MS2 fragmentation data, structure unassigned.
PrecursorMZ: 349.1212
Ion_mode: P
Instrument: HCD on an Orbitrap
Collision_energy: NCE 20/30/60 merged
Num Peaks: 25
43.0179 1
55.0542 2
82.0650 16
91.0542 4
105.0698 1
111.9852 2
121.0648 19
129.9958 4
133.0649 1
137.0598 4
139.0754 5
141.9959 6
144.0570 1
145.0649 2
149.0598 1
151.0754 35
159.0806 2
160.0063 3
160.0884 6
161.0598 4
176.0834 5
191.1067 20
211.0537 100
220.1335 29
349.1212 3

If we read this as [M+H]+, the neutral should be 349.1212 - 1.0073 = 348.1139 Da.
We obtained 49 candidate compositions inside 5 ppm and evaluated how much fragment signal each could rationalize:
C12H21ClN6O2S +1.2 ppm, 99%
C17H20N2O4S -1.3 ppm, 100%
C11H21N6O3PS +1.7 ppm, 100%
C10H17FN8O3S +3.1 ppm, 100%
C16H18FN4O2P -3.5 ppm, 96%
Tied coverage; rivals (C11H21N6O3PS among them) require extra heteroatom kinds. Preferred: C17H20N2O4S, -1.3 ppm, RDBE 9.
Explaining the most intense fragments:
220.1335 C13H18NO2+, loss of C4H3NO2S
211.0537 C9H11N2O2S+, loss of C8H10O2
191.1067 C12H15O2+, loss of C5H6N2O2S
151.0754 C9H11O2+, loss of C8H10N2O2S
121.0648 C8H9O+, loss of C9H12N2O3S
Matched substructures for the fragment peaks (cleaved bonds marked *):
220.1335 *CN1CCCC1c1ccc(OC)cc1OC
211.0537 *C1CCCN1Cc1nc(C(=O)O)cs1
191.1067 *CCCC(*)c1ccc(OC)cc1OC
151.0754 *C(*)c1ccc(OC)cc1OC
Identity: 2-{[2-(2,4-dimethoxyphenyl)pyrrolidin-1-yl]methyl}-1,3-thiazole-4-carboxylic acid, C17H20N2O4S, structure N1(Cc2nc(C(=O)O)cs2)CCCC1c1ccc(OC)cc1OC.
